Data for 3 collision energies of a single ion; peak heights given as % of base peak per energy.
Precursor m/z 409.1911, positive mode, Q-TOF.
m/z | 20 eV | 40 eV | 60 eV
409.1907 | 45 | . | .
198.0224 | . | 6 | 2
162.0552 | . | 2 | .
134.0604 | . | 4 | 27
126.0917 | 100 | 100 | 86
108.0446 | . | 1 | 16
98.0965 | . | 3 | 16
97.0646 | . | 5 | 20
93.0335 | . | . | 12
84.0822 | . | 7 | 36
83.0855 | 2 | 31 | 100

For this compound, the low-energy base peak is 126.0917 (C7H12NO+) and the high-energy base peak is 83.0855 (C6H11+).
1. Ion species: [M+H]+
2. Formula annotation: C19H28N4O4S
3. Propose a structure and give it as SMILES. CC(=O)Nc1ccc(S(=O)(=O)N2CCN(C(=O)N3CCC(C)CC3)CC2)cc1
